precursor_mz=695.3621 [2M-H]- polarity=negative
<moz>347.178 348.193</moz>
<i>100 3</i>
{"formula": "C19H25FN2O3", "fragments": "347.178 C19H24FN2O3-", "instrument": "Bruker timsTOF Pro 2", "collision_energy": "20 eV", "ccs": "255.4"}
